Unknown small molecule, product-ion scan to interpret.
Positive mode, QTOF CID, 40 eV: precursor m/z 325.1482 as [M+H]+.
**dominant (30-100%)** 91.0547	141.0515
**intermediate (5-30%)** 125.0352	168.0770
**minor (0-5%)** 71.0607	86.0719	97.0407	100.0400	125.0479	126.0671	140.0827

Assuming [M+H]+, what neutral mass results? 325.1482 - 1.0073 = 324.1409 Da.
Accurate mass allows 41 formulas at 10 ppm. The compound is C15H18F2N4O2 (+3.5 ppm, 8 rings plus double bonds).
Proposed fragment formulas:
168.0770 C7H10N3O2+, loss of C8H9F2N
141.0515 C8H7F2+, loss of C7H12N4O2
125.0352 C5H5N2O2+, loss of C10H14F2N2
91.0547 C7H7+, loss of C8H12F2N4O2; benzyl/tropylium
86.0719 C3H8N3+, loss of C12H11F2NO2
71.0607 C3H7N2+, loss of C12H12F2N2O2
Fragment-to-structure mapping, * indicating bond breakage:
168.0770 *C(=O)CCc1nc(N(C)C)no1
141.0515 *C(c1ccccc1)C(F)F
125.0352 *C(=O)CCc1nc(*)no1
91.0547 *C(*)c1ccccc1
Candidate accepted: CN(C)c1noc(CCC(=O)NC(c2ccccc2)C(F)F)n1, C15H18F2N4O2.
